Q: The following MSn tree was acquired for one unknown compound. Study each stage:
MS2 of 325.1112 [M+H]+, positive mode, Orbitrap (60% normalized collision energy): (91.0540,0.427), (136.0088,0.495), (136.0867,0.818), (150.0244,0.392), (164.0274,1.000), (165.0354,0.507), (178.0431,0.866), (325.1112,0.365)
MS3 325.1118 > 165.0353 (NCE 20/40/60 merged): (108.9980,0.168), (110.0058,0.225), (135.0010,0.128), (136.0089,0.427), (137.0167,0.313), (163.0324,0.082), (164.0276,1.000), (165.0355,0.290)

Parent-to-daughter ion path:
C17H17N4OS+ -(C10H10NO)-> C7H7N3S+
1. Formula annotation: C17H16N4OS
2. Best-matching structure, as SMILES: O=C1CN(c2ncnc3ccsc23)CCN1Cc1ccccc1
